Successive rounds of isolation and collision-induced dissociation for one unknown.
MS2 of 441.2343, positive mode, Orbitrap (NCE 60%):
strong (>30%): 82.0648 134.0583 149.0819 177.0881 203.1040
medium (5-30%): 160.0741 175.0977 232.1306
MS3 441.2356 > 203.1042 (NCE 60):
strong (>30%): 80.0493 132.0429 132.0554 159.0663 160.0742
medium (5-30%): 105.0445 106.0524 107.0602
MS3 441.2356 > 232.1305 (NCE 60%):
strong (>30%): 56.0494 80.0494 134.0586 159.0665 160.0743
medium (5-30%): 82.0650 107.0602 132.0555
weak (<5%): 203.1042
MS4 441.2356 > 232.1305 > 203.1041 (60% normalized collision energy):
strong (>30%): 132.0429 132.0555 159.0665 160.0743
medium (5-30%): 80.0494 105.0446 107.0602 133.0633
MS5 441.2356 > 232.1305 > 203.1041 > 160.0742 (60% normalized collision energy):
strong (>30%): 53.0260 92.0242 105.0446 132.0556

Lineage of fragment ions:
C21H29N8O3+ -(C12H18N2O3)-> C9H11N6+
C21H29N8O3+ -(C11H15NO3)-> C10H14N7+ -(CH3N)-> C9H11N6+ -(CH3N2)-> C8H8N4+
1. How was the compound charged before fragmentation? [M+H]+
2. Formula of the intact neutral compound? C21H28N8O3
3. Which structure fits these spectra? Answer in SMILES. N1(c2ncnc3c2nnn3C)CCN(CC(=O)NCCc2ccc(OC)c(OC)c2)CC1
